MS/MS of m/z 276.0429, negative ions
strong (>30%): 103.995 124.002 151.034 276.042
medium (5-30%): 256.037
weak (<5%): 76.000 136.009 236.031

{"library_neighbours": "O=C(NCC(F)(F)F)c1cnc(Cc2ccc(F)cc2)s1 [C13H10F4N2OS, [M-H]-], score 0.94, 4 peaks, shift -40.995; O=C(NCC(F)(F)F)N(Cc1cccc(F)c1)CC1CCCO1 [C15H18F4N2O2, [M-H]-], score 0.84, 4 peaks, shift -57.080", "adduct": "[M-H]-", "candidate_formulas": "C10H10F3N3OS (+1.8 ppm), C8H15F3NO2PS (-4.1 ppm), C10H13F2N3S2 (-6.2 ppm), C7H17ClNO6P (+7.1 ppm); 45 CHNOPSFCl formulas within 10 ppm", "formula": "C10H10F3N3OS", "fragments": "151.034 C7H7N2S-, 124.002 C3HF3NO-, 103.995 C3F2NO-", "smiles": "Cc1nn(C)c2sc(C(=O)NCC(F)(F)F)cc12", "instrument": "Bruker timsTOF Pro 2", "collision_energy": "20 eV", "ccs": "169.0"}
